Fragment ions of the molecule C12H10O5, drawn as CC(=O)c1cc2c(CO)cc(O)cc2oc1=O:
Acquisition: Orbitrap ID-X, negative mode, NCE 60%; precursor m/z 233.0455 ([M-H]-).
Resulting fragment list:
[83.0137, 19], [89.0395, 22], [93.0344, 13], [119.0501, 16] C8H7O-, [121.0293, 13], [132.0215, 13] C8H4O2-, [133.0293, 100] C8H5O2-, [135.0449, 22] C8H7O2-
[159.0449, 19] C10H7O2-, [161.0241, 59] C9H5O3-, [162.0320, 23] C9H6O3-, [203.0346, 48] C11H7O4-
